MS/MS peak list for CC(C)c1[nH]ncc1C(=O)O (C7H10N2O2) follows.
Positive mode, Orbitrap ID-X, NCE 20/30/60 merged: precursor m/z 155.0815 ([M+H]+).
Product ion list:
# m/z	I(rel)	label
41.038	9.4	C3H5+
42.034	7.4
43.054	8.5	C3H7+
68.013	2.1
69.044	42.8	C3H5N2+
95.024	12.1	C4H3N2O+
95.060	6.0	C5H7N2+
111.091	3.2	C6H11N2+
113.034	37.5	C4H5N2O2+
121.039	3.5	C6H5N2O+
155.081	100.0	C7H11N2O2+
